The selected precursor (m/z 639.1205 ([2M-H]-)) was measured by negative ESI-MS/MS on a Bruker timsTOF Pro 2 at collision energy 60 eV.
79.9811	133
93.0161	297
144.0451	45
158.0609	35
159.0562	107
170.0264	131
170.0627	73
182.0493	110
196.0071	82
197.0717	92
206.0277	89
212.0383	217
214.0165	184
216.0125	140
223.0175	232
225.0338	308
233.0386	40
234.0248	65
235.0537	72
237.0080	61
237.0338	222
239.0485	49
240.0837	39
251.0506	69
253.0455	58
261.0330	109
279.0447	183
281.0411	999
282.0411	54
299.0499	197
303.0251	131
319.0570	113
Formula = C12H14F2N2O4S
Fragments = 237.0338 C10H9N2O3S-; 93.0161 C3H3F2O-; 79.9811 H2NO2S-
Groups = amide, alcohol, sulfonamide, benzene ring
Smiles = Cc1c(C(=O)N2CC(O)(C(F)F)C2)cccc1S(N)(=O)=O
